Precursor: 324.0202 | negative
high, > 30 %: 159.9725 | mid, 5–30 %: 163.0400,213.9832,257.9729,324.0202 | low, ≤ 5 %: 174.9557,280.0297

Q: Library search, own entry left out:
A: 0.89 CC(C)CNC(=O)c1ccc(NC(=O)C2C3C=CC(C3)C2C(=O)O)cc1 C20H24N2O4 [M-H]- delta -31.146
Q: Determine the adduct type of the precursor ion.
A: [M-H]-
Q: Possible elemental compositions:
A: C15H13Cl2NO3 (+0.7 ppm), C11H14ClF2N3S2 (-3.4 ppm), C11H5F6N3O2 (-3.4 ppm); 43 CHNOPSFCl formulas within 5 ppm
Q: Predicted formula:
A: C15H13Cl2NO3
Q: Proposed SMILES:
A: O=C(O)C1C2C=CC(C2)C1C(=O)Nc1ccc(Cl)c(Cl)c1
Q: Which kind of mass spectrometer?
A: Orbitrap ID-X
Q: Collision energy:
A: NCE 20%
